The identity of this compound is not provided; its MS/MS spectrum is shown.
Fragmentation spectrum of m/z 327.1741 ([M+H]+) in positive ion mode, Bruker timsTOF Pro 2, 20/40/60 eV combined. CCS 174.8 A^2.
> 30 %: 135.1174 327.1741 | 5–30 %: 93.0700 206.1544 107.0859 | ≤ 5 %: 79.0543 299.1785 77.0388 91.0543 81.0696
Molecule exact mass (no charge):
326.1664
Any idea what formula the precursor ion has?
C16H27N2O3S+
What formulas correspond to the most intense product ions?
206.1544 C13H20NO+, 135.1174 C10H15+, 107.0859 C8H11+, 93.0700 C7H9+, 79.0543 C6H7+
Fragment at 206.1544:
C13H20NO+
Which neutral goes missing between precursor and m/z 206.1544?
C3H7NO2S
What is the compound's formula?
C16H26N2O3S
Double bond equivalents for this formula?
5
Substructure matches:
amide, sulfonamide
In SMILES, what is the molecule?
O=C(NCCN1CCCS1(=O)=O)C12CC3CC(CC(C3)C1)C2
Identify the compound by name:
N-[2-(1,1-dioxo-1lambda6,2-thiazolidin-2-yl)ethyl]adamantane-1-carboxamide
